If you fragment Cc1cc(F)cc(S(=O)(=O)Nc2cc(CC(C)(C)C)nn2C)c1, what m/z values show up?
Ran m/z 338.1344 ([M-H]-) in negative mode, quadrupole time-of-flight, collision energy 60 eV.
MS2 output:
89.0394 ; intensité 0.05 | 94.0413 ; intensité 0.03 | 109.0464 ; intensité 0.65 | 125.0408 ; intensité 0.08 | 151.1113 ; intensité 0.22 | 166.1351 ; intensité 0.12 | 173.0083 ; intensité 1.00 | 174.0729 ; intensité 0.03 | 202.0787 ; intensité 0.02 | 213.0142 ; intensité 0.03 | 216.0956 ; intensité 0.02 | 266.0406 ; intensité 0.06 | 280.0558 ; intensité 0.02 | 281.0646 ; intensité 0.05 | 322.1033 ; intensité 0.04
